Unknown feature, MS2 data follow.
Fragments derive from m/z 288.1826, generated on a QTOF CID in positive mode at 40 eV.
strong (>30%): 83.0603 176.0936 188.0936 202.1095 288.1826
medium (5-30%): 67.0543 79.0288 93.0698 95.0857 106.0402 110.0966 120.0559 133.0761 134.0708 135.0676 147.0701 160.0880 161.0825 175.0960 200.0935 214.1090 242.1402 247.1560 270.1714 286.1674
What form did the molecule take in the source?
[M+H]+
Identify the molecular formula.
C15H21N5O
Identify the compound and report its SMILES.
Cc1ccn(-c2ccc(N3CCCC(CCO)C3)nn2)n1
